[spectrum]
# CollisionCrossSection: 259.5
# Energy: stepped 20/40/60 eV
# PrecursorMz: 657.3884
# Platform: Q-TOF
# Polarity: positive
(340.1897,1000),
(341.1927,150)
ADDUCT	[2M+Na]+
FORMULA	C19H27NO3
